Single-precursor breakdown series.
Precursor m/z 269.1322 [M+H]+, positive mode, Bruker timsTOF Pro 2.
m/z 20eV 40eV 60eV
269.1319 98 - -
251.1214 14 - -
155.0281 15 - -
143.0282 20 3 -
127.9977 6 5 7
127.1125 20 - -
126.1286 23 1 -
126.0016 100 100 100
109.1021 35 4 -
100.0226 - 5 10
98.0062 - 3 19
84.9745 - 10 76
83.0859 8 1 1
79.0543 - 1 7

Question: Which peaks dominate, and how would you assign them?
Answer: 251.1214 C13H19N2OS+; 155.0281 C6H7N2OS+; 143.0282 C5H7N2OS+; 127.1125 C8H15O+; 126.1286 C8H16N+; 126.0016 C5H4NOS+; 109.1021 C8H13+; 98.0062 C4H4NS+
Question: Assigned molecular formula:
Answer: C13H20N2O2S
Question: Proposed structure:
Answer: Cc1nscc1C(=O)NCC1CCOC1C(C)C
